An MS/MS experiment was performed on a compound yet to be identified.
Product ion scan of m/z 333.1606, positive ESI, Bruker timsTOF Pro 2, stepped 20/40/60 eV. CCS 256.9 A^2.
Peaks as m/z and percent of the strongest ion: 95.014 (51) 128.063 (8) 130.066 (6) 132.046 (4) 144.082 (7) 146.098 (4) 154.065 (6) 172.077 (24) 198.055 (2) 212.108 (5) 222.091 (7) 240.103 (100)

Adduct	[M+H]+
Neutral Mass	332.1525
Fragments	240.103 C15H14NO2+, 222.091 C15H12NO+, 172.077 C11H10NO+, 154.065 C11H8N+, 144.082 C10H10N+, 130.066 C9H8N+, 128.063 C10H8+, 95.014 C5H3O2+
Formula	C21H20N2O2
Groups	amide, aniline nitrogen, benzene ring, furan
Smiles	CC1CC(N(C(=O)c2ccco2)c2ccccc2)c2ccccc2N1
